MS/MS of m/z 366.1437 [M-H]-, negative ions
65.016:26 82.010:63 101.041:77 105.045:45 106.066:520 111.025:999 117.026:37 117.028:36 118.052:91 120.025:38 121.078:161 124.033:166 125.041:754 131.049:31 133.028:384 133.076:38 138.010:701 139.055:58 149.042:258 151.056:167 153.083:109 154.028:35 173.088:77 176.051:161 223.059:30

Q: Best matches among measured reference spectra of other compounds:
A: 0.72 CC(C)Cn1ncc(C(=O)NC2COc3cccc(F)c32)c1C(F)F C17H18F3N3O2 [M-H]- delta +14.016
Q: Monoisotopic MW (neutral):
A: 367.1508
Q: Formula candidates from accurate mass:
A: C18H20F3N3O2 (+0.6 ppm), C16H25F3NO3P (-3.9 ppm), C11H17F4N9O (+4.8 ppm), C18H26ClN3OS (+6.7 ppm), C16H19F6N3 (+7.2 ppm); 74 CHNOPSFCl formulas within 10 ppm
Q: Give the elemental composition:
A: C18H20F3N3O2
Q: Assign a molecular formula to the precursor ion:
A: C18H19F3N3O2-
Q: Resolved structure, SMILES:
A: CC(C)Cn1ncc(C(=O)NC2c3cccc(F)c3OC2C)c1C(F)F
Q: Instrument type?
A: Bruker timsTOF Pro 2
Q: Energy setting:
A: 60 eV
Q: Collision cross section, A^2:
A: 187.4
